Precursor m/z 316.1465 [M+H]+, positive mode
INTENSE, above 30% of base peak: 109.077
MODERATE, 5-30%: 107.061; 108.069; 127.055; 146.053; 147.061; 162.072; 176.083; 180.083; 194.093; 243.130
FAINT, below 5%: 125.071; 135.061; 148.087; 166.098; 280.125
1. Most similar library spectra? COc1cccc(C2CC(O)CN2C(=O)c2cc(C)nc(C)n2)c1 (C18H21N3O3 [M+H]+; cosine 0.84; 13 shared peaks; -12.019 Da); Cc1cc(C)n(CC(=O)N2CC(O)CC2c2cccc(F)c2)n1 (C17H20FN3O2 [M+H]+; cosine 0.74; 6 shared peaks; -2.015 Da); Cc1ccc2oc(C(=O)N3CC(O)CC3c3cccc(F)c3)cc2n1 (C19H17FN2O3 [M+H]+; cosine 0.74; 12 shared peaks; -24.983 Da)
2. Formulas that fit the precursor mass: C14H19F2N3O3 (-0.7 ppm), C9H25N5O3S2 (-2.1 ppm), C17H18FN3O2 (+2.9 ppm); 37 CHNOPSFCl formulas within 10 ppm
3. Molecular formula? C17H18FN3O2
4. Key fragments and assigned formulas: 280.125 C17H15FN3+, 194.093 C9H12N3O2+, 180.083 C10H11FNO+, 162.072 C10H9FN+, 147.061 C10H8F+, 146.053 C10H7F+, 109.077 C6H9N2+, 108.069 C6H8N2+
5. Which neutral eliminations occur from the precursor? H4O2 (two waters) to 280.125
6. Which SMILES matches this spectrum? c1(C)cc(C(=O)N2CC(O)CC2c2ccc(F)cc2)nc(C)n1
7. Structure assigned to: 1-(2,6-dimethylpyrimidine-4-carbonyl)-5-(4-fluorophenyl)pyrrolidin-3-ol
8. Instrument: Bruker timsTOF Pro 2
9. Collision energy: 40 eV
10. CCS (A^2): 171.8
